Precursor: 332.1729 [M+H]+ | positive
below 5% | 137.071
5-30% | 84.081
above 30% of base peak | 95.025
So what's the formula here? C16H21N5O3. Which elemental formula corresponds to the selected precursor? C16H22N5O3+. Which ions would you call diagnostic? 84.081 = tetrahydropyridinium (piperidine type). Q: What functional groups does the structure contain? carboxylic acid, amide, piperidine, pyrazole. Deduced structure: CCCn1nccc1C(=O)N1CCC(n2cc(C(=O)O)cn2)CC1. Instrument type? Bruker timsTOF Pro 2. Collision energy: 60 eV.
